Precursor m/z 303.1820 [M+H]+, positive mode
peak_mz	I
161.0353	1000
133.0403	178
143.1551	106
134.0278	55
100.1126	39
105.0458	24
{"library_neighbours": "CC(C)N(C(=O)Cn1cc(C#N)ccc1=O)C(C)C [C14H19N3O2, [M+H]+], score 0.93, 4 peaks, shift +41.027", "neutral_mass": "302.1743", "formula": "C16H22N4O2", "fragments": "161.0353 C8H5N2O2+; 143.1551 C8H19N2+; 133.0403 C7H5N2O+; 100.1126 C6H14N+", "rdbe": "8", "groups": "amide, tertiary amine, furan, pyrazole", "smiles": "CCC1CN(C)CCCN1C(=O)c1cc(-c2ccoc2)n[nH]1", "name": "2-ethyl-1-[3-(furan-3-yl)-1H-pyrazole-5-carbonyl]-4-methyl-1,4-diazepane", "instrument": "Bruker timsTOF Pro 2", "collision_energy": "40 eV", "ccs": "168.6"}
